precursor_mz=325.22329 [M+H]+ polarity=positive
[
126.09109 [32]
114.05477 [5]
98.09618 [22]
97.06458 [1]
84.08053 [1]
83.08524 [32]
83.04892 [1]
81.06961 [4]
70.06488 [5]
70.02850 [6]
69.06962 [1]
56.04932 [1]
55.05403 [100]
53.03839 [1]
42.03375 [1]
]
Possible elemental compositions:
C14H30F2N4S (+0.3 ppm), C16H28N4O3 (-0.4 ppm), C9H28N10OS (-2.5 ppm); 8 CHNOPSFCl formulas within 5 ppm
Best-fit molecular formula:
C16H28N4O3
Going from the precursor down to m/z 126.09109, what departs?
C9H17N3O2
Common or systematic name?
1-{[4-(4-morpholinylcarbonyl)-1-piperazinyl]carbonyl}azepane
Identify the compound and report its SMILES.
O=C(N1CCCCCC1)N1CCN(C(=O)N2CCOCC2)CC1
MS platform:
Orbitrap ID-X
Which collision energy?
NCE 60
